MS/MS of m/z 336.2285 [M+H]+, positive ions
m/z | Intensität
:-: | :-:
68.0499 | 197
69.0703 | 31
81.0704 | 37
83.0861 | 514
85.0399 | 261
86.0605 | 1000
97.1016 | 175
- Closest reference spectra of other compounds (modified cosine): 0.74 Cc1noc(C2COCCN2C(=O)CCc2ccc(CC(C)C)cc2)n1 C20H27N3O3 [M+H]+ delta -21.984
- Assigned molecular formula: C18H29N3O3
- Precursor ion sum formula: C18H30N3O3+
- What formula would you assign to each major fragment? 97.1016 C7H13+; 86.0605 C4H8NO+; 85.0399 C3H5N2O+; 83.0861 C6H11+; 81.0704 C6H9+; 69.0703 C5H9+; 68.0499 C4H6N+
- Structure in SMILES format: CCCCC1CCC(C(=O)N2CC(O)CC2c2nnc(C)o2)CC1
- Which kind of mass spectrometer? Bruker timsTOF Pro 2
- Energy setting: 60 eV
- Collision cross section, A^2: 190.2
